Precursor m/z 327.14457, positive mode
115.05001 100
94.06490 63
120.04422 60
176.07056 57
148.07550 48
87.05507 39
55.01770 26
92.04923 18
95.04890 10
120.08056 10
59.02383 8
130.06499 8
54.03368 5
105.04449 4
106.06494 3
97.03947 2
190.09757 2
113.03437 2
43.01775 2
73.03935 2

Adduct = [M+H]+
Neutral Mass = 326.1379
Formula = C17H18N4O3
Fragments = 120.04422 C7H6NO+; 115.05001 C4H7N2O2+; 94.06490 C6H8N+
Groups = amide, urea, benzene ring
Smiles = O=C(CCC(=O)Nc1ccccc1)NNC(=O)Nc1ccccc1
Instrument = Orbitrap ID-X
Collision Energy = NCE 60
